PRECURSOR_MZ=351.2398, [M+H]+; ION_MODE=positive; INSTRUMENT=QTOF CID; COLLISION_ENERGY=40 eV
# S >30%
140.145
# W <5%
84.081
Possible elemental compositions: C18H30N4O3 (+2.1 ppm), C16H32F2N4S (+2.7 ppm), C16H29F3N4O (+9.1 ppm), C14H26N10O (+9.8 ppm), C18H35FO3S (+9.8 ppm); 20 CHNOPSFCl formulas within 10 ppm
Elemental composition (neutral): C18H30N4O3
Any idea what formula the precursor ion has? C18H31N4O3+
Product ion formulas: 140.145 C9H18N+; 84.081 C5H10N+
Which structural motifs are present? amide; methoxy; tertiary amine; piperidine; pyrrolidine
SMILES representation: Cc1nnc(C2CC(OC)CN2C(=O)C(C(C)C)N2CCCCC2)o1
